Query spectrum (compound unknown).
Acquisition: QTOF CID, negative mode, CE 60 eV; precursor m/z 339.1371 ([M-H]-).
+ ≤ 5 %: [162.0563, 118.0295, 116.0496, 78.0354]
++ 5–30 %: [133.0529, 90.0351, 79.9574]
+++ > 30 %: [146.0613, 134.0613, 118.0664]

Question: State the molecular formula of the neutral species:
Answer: C16H24N2O4S
Question: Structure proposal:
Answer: S(=O)(=O)(Nc1cccc(CCC(=O)O)c1)N(C)C1CCCCC1
